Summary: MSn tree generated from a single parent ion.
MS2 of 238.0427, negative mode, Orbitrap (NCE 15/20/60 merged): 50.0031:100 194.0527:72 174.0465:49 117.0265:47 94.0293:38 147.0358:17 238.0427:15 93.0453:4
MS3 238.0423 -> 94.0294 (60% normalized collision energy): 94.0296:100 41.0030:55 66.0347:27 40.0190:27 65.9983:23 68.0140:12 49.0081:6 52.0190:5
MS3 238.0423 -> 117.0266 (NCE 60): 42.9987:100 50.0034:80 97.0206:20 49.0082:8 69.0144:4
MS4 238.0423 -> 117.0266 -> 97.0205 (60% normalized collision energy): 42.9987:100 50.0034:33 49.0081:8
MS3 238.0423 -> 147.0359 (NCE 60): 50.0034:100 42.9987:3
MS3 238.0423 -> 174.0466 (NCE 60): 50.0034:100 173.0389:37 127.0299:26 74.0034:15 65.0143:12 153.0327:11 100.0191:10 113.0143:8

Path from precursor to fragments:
C10H6F2N3O2- -(C6H3NO2)-> C4H3F2N2- -(FH)-> C4H2FN2-
C10H6F2N3O2- -(CHFO2)-> C9H5FN3-
Selected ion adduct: [M-H]-. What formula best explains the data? C10H7F2N3O2. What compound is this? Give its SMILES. FC(F)c1c(C(=O)O)cnn1-c1ccncc1.
